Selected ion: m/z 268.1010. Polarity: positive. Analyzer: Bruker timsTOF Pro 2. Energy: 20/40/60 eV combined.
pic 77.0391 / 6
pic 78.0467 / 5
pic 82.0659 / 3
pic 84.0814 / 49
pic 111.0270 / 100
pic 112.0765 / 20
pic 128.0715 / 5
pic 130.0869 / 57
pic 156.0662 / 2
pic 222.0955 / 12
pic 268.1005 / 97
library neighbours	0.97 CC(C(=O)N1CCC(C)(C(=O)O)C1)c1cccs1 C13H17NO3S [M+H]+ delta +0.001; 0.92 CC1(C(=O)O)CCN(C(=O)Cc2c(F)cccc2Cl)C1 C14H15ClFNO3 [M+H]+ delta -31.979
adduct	[M+H]+
candidate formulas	C13H17NO3S (+3.0 ppm), C5H13F4N5O3 (-6.5 ppm), C12H20Cl2FN (-7.3 ppm); 17 CHNOPSFCl formulas within 10 ppm
formula	C13H17NO3S
fragments	222.0955 C12H16NOS+; 130.0869 C6H12NO2+; 128.0715 C6H10NO2+; 112.0765 C6H10NO+; 111.0270 C6H7S+; 84.0814 C5H10N+; 78.0467 C6H6+; 77.0391 C6H5+
smiles	c1(C)ccc(CC(=O)N2CCC(C)(C(=O)O)C2)s1
